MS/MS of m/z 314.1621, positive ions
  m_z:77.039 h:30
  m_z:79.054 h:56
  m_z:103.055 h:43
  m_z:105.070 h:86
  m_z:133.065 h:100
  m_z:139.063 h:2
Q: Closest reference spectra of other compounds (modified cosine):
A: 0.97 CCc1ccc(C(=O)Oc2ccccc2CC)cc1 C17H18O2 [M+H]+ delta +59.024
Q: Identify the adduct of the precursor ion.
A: [M+H]+
Q: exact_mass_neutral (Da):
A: 313.1539
Q: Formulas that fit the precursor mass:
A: C16H19N5O2 (+3.0 ppm), C8H24ClN9S (-5.0 ppm), C13H23N5O2S (-7.7 ppm), C11H17F2N9 (-8.5 ppm); 27 CHNOPSFCl formulas within 10 ppm
Q: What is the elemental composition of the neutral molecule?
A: C16H19N5O2
Q: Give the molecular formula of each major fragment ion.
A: 133.065 C9H9O+, 105.070 C8H9+, 79.054 C6H7+
Q: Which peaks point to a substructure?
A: 77.039 = phenyl
Q: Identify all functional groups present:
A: amide, lactam, benzene ring
Q: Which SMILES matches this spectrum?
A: CCc1ccc(C(=O)N(C)Cc2nnc3n2CCNC3=O)cc1
Q: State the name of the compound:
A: 4-ethyl-N-methyl-N-({8-oxo-5H,6H,7H,8H-[1,2,4]triazolo[4,3-a]pyrazin-3-yl}methyl)benzamide
Q: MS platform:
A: Bruker timsTOF Pro 2
Q: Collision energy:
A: 60 eV
Q: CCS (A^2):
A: 180.3
